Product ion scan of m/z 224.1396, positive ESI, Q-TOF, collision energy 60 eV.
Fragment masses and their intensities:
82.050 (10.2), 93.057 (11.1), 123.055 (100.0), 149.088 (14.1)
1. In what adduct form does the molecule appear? [M+H-CH3OH]+
2. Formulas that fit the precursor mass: C12H21N3O3 (+1.0 ppm), C10H23F2N3S (+1.8 ppm), C9H22FN3O4 (-3.5 ppm), C12H24ClF2N (+7.9 ppm), C10H18FN7 (-8.8 ppm); 7 CHNOPSFCl formulas within 10 ppm
3. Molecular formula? C12H21N3O3
4. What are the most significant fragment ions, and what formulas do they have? 123.055 C6H7N2O+
5. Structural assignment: COCC(C)(CCO)NC(=O)c1n[nH]c(C)c1C
